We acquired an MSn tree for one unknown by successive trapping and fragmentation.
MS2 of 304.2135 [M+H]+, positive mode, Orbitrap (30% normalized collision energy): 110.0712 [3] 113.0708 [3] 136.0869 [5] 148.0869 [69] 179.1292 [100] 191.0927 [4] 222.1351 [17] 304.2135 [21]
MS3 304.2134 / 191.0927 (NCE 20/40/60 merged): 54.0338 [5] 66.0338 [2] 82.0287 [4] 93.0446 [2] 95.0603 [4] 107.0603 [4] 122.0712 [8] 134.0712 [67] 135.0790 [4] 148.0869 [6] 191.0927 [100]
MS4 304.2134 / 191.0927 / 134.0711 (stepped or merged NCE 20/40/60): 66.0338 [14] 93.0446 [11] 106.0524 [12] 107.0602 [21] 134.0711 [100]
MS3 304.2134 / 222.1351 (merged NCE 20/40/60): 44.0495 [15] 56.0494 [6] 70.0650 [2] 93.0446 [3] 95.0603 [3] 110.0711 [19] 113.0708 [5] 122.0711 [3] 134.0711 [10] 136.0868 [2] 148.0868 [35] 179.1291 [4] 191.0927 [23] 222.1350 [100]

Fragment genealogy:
C16H26N5O+, minus C7H15N gives C9H11N4O+, minus C2H3NO gives C7H8N3+
C16H26N5O+, minus C6H10 gives C10H16N5O+
FORMULA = C16H25N5O
SMILES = Cc1ccc(N2CC(N(C)C(=O)NC3CCCCC3)C2)nn1
